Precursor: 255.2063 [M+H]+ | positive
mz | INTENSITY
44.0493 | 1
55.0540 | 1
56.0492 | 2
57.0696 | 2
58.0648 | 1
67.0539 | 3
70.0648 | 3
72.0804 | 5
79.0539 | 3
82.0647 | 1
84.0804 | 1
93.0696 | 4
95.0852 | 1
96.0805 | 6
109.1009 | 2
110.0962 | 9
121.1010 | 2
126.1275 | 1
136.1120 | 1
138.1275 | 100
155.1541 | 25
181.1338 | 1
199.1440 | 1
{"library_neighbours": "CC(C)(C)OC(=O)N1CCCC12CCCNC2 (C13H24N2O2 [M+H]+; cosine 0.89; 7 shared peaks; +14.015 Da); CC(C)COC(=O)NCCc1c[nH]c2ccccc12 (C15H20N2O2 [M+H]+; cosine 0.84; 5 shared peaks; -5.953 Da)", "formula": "C14H26N2O2", "precursor_ion": "C14H27N2O2+", "smiles": "CC(C)(C)OC(=O)N1CCCCC12CCCNC2", "instrument": "Orbitrap ID-X", "collision_energy": "NCE 60"}
